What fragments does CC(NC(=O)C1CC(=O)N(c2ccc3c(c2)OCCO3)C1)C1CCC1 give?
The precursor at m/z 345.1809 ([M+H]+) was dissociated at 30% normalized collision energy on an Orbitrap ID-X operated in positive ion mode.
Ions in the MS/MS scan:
# m/z  Relative intensity
83.085  4
84.081  4
100.039  6
112.076  11
164.071  100
182.118  6
263.104  4
